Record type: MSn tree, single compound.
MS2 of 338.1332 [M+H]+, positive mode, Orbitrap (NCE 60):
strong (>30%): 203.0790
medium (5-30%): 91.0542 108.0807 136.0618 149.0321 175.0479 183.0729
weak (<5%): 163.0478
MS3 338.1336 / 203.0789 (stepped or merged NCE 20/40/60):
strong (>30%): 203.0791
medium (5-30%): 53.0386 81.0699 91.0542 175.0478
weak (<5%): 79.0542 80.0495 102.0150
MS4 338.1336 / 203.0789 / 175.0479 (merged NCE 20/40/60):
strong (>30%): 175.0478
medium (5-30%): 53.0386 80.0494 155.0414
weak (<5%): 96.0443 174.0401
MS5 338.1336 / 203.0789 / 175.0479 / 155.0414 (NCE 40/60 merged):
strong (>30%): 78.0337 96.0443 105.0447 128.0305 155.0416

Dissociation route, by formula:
C14H15F3N7+, minus C5H5N5 gives C9H10F3N2+, minus C2H4 gives C7H6F3N2+, minus FH gives C7H5F2N2+
1. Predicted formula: C14H14F3N7
2. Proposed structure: n12c(C(F)(F)F)nc(CNc3ncnc4nc[nH]c34)c1CCCC2
3. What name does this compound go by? N-{[3-(trifluoromethyl)-5H,6H,7H,8H-imidazo[1,5-a]pyridin-1-yl]methyl}-7H-purin-6-amine
